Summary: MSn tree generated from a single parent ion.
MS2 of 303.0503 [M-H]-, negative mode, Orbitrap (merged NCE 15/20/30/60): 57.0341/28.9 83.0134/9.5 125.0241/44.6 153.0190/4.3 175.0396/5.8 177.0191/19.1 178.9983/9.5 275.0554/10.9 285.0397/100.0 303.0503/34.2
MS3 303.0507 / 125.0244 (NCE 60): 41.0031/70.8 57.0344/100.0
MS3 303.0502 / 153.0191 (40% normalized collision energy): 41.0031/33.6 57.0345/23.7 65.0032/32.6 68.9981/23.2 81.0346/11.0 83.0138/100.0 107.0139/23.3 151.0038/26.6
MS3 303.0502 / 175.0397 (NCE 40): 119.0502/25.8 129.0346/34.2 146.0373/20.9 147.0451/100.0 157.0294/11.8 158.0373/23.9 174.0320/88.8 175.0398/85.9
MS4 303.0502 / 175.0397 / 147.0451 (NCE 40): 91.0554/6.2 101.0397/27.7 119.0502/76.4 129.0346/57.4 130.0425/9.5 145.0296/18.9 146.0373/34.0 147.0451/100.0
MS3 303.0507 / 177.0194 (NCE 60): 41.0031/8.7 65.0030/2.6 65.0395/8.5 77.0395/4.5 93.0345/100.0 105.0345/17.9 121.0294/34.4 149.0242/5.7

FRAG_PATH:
C15H11O7-, minus C9H6O4 gives C6H5O3-
C15H11O7-, minus C8H6O3 gives C7H5O4-
C15H11O7-, minus C6H6O3 gives C9H5O4-
Question: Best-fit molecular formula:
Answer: C15H12O7
Question: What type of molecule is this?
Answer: Phenylpropanoids and polyketides > Flavonoids > Flavans
Question: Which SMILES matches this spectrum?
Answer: O=C1c2c(O)cc(O)cc2OC(c2ccc(O)c(O)c2)C1O
Question: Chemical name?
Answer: Taxifolin
